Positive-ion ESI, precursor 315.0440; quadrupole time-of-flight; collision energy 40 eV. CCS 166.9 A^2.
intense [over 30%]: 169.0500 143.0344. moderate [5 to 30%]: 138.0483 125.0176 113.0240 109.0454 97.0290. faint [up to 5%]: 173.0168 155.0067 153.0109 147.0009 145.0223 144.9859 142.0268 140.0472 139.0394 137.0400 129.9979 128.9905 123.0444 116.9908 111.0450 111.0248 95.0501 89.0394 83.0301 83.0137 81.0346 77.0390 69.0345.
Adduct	[M+H]+
Neutral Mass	314.0357
Diagnostic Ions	109.0454 = fluorobenzyl
Formula	C14H12ClFO5
Rdbe	8
Groups	alcohol; benzene ring; aryl fluoride; aryl chloride
Smiles	O=c1cc(CO)occ1OCCOc1ccc(F)cc1Cl
